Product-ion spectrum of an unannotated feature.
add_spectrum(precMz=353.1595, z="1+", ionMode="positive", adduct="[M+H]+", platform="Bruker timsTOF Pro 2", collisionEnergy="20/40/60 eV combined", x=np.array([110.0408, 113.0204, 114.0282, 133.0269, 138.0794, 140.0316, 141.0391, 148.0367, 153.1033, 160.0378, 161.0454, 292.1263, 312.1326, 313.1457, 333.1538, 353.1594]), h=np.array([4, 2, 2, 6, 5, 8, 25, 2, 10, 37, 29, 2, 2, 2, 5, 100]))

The [M+H]+ assignment implies a neutral mass of 353.1595 - 1.0073 = 352.1522 Da.
formula_candidates=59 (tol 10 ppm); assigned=C17H19F3N4O; error=+3.2 ppm; rdbe=9
The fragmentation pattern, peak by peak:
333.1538 C17H19F2N4O+, loss of hydrogen fluoride (FH)
160.0378 C7H5F3N+, loss of C10H15N3O
153.1033 C8H13N2O+, loss of C9H7F3N2
138.0794 C7H10N2O+, loss of C10H10F3N2
Final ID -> CC(C)(C)c1nn(Cc2cccnc2C(F)(F)F)c(O)c1CCC#N | C17H19F3N4O
